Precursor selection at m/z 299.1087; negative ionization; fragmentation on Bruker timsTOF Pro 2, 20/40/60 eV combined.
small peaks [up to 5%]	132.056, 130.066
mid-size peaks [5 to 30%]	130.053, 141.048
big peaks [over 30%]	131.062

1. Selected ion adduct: [M-H]-
2. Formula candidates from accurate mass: C14H16N6S (+0.9 ppm), C9H19F2N4O3P (-1.0 ppm), C10H19ClF2N4O2 (-1.6 ppm), C10H24N2O4S2 (-5.9 ppm), C10H18F2N2O6 (+8.9 ppm); 41 CHNOPSFCl formulas within 10 ppm
3. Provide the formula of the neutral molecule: C14H16N6S
4. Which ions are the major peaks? 141.048 C6H9N2S-
5. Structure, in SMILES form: Cc1ccc(-n2nnnc2SCCCc2cn[nH]c2)cc1
6. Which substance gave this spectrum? 1-(4-methylphenyl)-5-{[3-(1H-pyrazol-4-yl)propyl]sulfanyl}-1H-1,2,3,4-tetrazole
